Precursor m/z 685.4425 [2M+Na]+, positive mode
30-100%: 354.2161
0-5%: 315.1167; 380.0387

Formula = C19H29N3O2
Fragments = 354.2161 C19H29N3NaO2+
Instrument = Bruker timsTOF Pro 2
Collision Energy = 20 eV
Ccs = 262.5
